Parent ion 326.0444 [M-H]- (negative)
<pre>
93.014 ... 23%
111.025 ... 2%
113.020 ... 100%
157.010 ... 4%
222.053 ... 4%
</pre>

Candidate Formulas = C12H14Cl2F3N3 (0.0 ppm), C15H9F4NO3 (-0.5 ppm), C13H14NO7P (+2.7 ppm), C10H7F2N7O4 (-3.3 ppm), C8H16ClF2NO8 (-4.8 ppm); 47 CHNOPSFCl formulas within 5 ppm
Formula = C15H9F4NO3
Fragments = 113.020 C6H3F2-; 93.014 C6H2F-
Groups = ester; amide; benzene ring; aryl fluoride
Smiles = O=C(COC(=O)c1ccc(F)cc1F)Nc1cc(F)cc(F)c1
Instrument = Orbitrap ID-X
Collision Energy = 60% (normalized)
